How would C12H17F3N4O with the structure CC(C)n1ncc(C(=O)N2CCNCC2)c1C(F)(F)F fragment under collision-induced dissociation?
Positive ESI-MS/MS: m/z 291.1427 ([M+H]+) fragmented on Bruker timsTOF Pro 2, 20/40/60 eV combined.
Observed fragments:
big peaks: [163.012 [C5H2F3N2O+], 205.060 [C8H8F3N2O+]]
mid-size peaks: [87.004, 143.006 [C5HF2N2O+], 271.138 [C12H17F2N4O+], 291.144 [C12H18F3N4O+]]
small peaks: [115.995]
